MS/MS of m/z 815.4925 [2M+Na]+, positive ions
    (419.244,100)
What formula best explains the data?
C23H32N4O2
Instrument:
Bruker timsTOF Pro 2
Energy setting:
20 eV
Collision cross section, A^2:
286.2
